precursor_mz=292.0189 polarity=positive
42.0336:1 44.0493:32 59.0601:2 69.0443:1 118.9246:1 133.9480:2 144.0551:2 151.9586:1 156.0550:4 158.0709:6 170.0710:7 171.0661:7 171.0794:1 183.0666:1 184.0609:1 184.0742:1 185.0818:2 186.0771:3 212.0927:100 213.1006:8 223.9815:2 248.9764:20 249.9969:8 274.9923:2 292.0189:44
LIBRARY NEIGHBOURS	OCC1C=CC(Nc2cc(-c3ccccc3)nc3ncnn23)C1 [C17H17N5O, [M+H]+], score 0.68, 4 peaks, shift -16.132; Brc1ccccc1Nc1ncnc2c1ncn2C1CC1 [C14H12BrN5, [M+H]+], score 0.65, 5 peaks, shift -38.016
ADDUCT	[M+H]+
NEUTRAL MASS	291.0120
FORMULA	C11H10BrN5
CLASS	Organoheterocyclic compounds > Diazanaphthalenes > Benzodiazines
NAME	brimonidine
SMILES	Brc1c(NC2=NCCN2)ccc2nccnc12
INSTRUMENT	Orbitrap ID-X
COLLISION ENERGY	NCE 45
